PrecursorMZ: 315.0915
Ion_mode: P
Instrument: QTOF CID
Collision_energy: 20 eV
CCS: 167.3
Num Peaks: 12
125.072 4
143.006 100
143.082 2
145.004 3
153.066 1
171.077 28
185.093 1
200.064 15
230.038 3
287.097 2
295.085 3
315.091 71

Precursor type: [M+H]+
Monoisotopic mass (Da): 314.0833
Which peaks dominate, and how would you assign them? 295.085 C14H16ClN2O3+; 200.064 C10H12ClFN+; 171.077 C7H11N2O3+; 143.006 C7H5ClF+
What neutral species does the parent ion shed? FH (hydrogen fluoride) to 295.085
Anyone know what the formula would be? C14H16ClFN2O3
Q: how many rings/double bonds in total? 7
Detected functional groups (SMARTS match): carboxylic acid, lactam, tertiary amine, benzene ring, aryl fluoride, aryl chloride
Structure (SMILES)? CN(Cc1ccc(F)cc1Cl)C1CCN(CC(=O)O)C1=O
Which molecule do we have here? 2-(3-{[(2-chloro-4-fluorophenyl)methyl](methyl)amino}-2-oxopyrrolidin-1-yl)acetic acid
